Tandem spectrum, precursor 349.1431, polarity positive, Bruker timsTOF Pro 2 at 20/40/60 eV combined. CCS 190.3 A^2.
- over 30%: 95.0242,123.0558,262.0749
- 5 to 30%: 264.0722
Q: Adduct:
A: [M+H]+
Q: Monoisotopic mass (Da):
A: 348.1353
Q: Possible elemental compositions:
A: C17H21ClN4O2 (+1.5 ppm), C10H18ClFN10O (+5.9 ppm), C10H26ClFN6S2 (+7.3 ppm); 82 CHNOPSFCl formulas within 10 ppm
Q: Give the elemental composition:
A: C17H21ClN4O2
Q: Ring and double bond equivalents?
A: 9
Q: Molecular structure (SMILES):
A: CCn1cc(C(=O)Nc2ccc(CN3CCOCC3)c(Cl)c2)cn1
Q: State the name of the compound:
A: N-{3-chloro-4-[(morpholin-4-yl)methyl]phenyl}-1-ethyl-1H-pyrazole-4-carboxamide
